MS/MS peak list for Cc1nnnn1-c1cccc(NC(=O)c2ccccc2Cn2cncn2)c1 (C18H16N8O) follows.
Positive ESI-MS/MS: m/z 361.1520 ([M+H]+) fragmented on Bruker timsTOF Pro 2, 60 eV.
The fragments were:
{77.039 (0.35), 90.034 (0.24), 104.049 (0.20), 117.045 (0.12), 131.060 (0.16), 132.044 (0.34), 152.063 (0.15), 153.070 (0.22), 159.056 (0.38), 167.074 (0.15), 180.081 (1.00), 186.066 (0.29), 190.066 (0.15), 205.076 (0.13), 208.077 (0.25), 220.088 (0.23)}
